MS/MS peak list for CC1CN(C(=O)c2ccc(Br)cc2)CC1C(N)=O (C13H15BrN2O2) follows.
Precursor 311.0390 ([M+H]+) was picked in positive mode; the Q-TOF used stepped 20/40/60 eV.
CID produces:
strong (>30%): 154.9498 [C6H4Br+] 182.9452 [C7H4BrO+]
medium (5-30%): 294.0128 [C13H13BrNO2+] 311.0406 [C13H16BrN2O2+]
weak (<5%): 76.0319 [C6H4+]
CCS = 161.8
